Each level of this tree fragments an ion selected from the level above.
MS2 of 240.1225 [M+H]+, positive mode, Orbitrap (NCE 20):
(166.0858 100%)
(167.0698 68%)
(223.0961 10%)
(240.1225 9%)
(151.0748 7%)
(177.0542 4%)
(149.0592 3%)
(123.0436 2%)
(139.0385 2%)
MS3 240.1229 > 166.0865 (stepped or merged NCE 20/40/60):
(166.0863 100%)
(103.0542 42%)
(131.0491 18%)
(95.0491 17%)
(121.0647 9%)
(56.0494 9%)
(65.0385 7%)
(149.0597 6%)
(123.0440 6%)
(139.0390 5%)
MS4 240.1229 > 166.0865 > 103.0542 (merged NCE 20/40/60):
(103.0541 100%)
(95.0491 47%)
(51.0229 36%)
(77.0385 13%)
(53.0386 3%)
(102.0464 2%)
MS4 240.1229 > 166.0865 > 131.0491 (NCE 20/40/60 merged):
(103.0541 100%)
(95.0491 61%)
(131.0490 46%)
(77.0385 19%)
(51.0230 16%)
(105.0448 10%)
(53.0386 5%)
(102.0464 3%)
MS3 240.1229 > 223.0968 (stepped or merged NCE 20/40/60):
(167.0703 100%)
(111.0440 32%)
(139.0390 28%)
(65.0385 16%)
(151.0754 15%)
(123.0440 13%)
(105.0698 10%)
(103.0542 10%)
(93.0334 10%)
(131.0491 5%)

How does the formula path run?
C12H18NO4+ -(C3H6O2)-> C9H12NO2+ -(CH5NO2)-> C8H7+
C12H18NO4+ -(C3H6O2)-> C9H12NO2+ -(H5NO)-> C9H7O+
C12H18NO4+ -(H3N)-> C12H15O4+
Which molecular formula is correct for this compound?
C12H17NO4
Chemical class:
Phenethylamines
SMILES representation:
C(c1ccc(O)c(O)c1)C(C)(N)C(=O)OCC
Can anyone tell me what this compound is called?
Methyldopate
